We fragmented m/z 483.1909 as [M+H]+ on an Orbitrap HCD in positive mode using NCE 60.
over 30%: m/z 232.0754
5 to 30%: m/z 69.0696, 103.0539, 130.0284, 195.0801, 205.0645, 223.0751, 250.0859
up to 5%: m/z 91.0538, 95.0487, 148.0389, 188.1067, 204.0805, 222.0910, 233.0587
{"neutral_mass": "482.1842", "precursor_ion": "C29H27N2O5+", "formula": "C29H26N2O5", "groups": "ester, lactam, imide, benzene ring", "smiles": "CC1(C)CN(c2ccccc2)C(=O)C1OC(=O)C(Cc1ccccc1)N1C(=O)c2ccccc2C1=O"}
